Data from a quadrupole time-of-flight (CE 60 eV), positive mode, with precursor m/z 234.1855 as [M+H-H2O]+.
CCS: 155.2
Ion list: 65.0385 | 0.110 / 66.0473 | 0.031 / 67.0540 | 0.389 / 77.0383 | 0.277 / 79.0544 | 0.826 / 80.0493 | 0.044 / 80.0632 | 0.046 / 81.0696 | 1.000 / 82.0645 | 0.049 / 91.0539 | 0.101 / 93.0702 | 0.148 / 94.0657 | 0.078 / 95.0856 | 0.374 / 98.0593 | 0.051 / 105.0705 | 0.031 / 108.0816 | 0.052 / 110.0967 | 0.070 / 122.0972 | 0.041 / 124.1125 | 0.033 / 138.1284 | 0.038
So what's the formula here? C15H25NO2
Substructure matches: amide, alcohol, piperidine
Known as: 1-{8-azaspiro[4.5]decan-8-yl}-2-cyclopropyl-2-hydroxypropan-1-one
Annotated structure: CC(O)(C(=O)N1CCC2(CCCC2)CC1)C1CC1
